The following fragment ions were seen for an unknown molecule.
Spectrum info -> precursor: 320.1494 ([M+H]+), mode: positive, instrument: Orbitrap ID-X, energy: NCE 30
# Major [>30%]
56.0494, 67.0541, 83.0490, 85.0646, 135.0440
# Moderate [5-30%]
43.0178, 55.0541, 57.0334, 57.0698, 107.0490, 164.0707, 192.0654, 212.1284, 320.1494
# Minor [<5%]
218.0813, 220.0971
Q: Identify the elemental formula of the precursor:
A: C17H22NO5+
Q: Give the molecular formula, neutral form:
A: C17H21NO5
Q: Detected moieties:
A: amide, benzene ring
Q: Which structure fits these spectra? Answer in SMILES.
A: O=C(C1COc2ccccc2O1)N1CC(OCC2CCOC2)C1
